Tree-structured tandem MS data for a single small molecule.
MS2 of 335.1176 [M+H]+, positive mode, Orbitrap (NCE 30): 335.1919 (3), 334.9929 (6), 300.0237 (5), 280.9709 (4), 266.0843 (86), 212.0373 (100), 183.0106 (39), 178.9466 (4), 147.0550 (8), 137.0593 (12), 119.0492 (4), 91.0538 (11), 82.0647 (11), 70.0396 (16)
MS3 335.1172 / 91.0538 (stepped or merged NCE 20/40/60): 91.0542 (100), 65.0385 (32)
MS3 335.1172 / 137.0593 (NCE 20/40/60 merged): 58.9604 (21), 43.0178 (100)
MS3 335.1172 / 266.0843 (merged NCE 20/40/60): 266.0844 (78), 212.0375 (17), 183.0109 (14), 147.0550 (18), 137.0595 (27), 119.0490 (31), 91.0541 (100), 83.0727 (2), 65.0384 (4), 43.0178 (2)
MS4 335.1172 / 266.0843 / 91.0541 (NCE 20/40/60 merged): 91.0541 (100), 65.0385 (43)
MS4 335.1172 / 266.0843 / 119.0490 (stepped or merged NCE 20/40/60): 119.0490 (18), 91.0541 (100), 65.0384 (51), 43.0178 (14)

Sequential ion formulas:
C15H19N4O3S+, minus C8H12N4O3S gives C7H7+
C15H19N4O3S+, minus C2H3N3 gives C13H16NO3S+, minus C6H9NO3S gives C7H7+
C15H19N4O3S+, minus C2H3N3 gives C13H16NO3S+, minus C5H9NO2S gives C8H7O+
Candidate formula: C15H18N4O3S
SMILES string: CC(=O)c1cccc(S(=O)(=O)N2CCC(n3nccn3)CC2)c1
